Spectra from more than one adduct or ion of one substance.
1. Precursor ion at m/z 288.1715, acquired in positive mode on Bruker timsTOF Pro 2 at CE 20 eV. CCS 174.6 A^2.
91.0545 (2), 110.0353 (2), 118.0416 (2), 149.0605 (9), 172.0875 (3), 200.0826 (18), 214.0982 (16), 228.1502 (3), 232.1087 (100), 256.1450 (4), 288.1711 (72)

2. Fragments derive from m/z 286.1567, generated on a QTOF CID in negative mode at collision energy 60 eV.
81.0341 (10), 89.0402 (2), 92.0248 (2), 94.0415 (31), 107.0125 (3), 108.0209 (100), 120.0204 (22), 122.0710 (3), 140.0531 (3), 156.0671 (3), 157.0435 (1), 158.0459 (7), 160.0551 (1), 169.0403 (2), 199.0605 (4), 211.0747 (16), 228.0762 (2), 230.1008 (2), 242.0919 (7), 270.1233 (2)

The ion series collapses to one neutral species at 287.1642 from 288.1715 as [M+H]+; 287.1640 from 286.1567 as [M-H]-.
{"formula": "C16H21N3O2", "fragments": "from the [M-H]- precursor, 242.0919 C13H12N3O2-; 120.0204 C5H2N3O-; 108.0209 C4H2N3O-; 94.0415 C4H4N3-", "smiles": "COCc1ccc(C(=O)Nc2ccnn2CC(C)C)cc1"}
